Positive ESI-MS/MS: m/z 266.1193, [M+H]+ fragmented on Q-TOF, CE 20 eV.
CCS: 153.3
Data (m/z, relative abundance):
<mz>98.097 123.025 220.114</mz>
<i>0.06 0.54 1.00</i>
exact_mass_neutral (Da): 265.1114. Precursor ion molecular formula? C14H17FNO3+. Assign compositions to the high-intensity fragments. 220.114 C13H15FNO+, 123.025 C7H4FO+, 98.097 C6H12N+. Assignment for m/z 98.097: C6H12N+. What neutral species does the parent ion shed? CH2O2 (formic acid (or H2O + CO)) to 220.114. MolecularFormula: C14H16FNO3. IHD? 7. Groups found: carboxylic acid, amide, benzene ring, aryl fluoride. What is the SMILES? O=C(NC1(C(=O)O)CCCCC1)c1ccccc1F. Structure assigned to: 1-(2-fluorobenzamido)cyclohexane-1-carboxylic acid.
